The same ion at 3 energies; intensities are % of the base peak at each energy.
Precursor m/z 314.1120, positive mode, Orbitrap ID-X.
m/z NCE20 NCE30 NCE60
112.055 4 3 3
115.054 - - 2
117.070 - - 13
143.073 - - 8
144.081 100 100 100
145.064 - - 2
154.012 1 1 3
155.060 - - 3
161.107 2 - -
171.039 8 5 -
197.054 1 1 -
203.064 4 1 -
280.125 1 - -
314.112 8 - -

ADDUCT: [M+H]+
FORMULA: C17H16FN3S
NAME: 1-(2-fluorophenyl)-3-[2-(1H-indol-3-yl)ethyl]thiourea
SMILES: c1ccc(NC(=S)NCCc2c[nH]c3ccccc23)c(F)c1
